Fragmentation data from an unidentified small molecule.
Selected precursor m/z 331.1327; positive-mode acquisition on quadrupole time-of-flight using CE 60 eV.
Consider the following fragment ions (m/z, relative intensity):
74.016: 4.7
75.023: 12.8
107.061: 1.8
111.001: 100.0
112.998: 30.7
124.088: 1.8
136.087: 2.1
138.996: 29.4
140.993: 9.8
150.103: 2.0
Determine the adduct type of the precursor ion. [M+H]+. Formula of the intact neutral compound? C17H19ClN4O. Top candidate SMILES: Cc1cnc(N2CCN(C(=O)c3cccc(Cl)c3)CC2)nc1C. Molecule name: 2-[4-(3-chlorobenzoyl)piperazin-1-yl]-4,5-dimethylpyrimidine.
